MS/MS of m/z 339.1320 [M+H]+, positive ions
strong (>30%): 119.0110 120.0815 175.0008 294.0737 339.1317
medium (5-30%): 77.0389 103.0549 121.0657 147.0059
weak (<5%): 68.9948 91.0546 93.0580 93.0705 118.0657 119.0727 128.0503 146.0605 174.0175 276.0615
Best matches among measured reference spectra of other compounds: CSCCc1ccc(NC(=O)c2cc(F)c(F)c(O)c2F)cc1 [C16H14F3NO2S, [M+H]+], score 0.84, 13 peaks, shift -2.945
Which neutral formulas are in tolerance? C12H20F6N2S (-1.2 ppm), C17H17F3N2O2 (+1.5 ppm), C10H22F4N4S2 (+7.5 ppm), C12H24ClN4O3P (-8.1 ppm); 71 CHNOPSFCl formulas within 10 ppm
What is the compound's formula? C17H17F3N2O2
Can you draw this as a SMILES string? CN(C)CCc1ccc(NC(=O)c2cc(F)c(F)c(O)c2F)cc1
Which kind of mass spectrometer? Bruker timsTOF Pro 2
Which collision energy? stepped 20/40/60 eV
CCS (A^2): 183.8
